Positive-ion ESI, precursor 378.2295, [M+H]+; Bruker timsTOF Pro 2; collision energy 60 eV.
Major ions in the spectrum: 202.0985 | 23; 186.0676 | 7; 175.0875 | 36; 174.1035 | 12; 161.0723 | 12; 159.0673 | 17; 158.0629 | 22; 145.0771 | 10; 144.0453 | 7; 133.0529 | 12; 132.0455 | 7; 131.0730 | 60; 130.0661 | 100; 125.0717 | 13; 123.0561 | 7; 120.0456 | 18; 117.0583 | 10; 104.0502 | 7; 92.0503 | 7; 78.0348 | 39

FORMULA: C22H27N5O
GROUPS: tertiary amine; aniline nitrogen; benzene ring; pyridine; piperazine; pyrazole
SMILES: Cc1cccc(N2CCN(Cc3c(C)nn(C)c3Oc3cccnc3)CC2)c1
